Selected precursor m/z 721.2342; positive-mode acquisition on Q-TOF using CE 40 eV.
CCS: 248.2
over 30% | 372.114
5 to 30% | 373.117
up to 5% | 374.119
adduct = [2M+Na]+
formula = C17H17F2N3O3
precursor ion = C34H34F4N6NaO6+
